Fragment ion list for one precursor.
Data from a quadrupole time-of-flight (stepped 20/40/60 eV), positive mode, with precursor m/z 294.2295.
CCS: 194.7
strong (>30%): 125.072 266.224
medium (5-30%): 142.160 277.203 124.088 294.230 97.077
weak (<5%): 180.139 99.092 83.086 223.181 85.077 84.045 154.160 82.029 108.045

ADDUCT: [M+H]+
FORMULA: C15H27N5O
GROUPS: amide; primary amine
SMILES: C(CN)Cn1cc(C(=O)NCCCC2CCCCC2)nn1
